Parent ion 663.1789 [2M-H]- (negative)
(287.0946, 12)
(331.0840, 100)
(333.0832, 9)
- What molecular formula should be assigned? C17H17ClN2O3
- MS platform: Bruker timsTOF Pro 2
- Energy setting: 40 eV
- CCS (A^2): 253.2
